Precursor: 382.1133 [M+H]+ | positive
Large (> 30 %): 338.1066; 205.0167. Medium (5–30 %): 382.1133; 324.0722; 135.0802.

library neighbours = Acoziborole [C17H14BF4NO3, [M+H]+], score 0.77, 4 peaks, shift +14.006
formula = C19H17BClN3O3
precursor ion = C19H18BClN3O3+
fragments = 338.1066 C19H17ClN3O+; 205.0167 C10H6ClN2O+; 135.0802 C9H11O+
groups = amide, benzene ring, pyrazole, aryl chloride
smiles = CC1(C)OB(O)c2cc(NC(=O)c3ccc(-n4cccn4)cc3Cl)ccc21
instrument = Orbitrap ID-X
collision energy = NCE 30
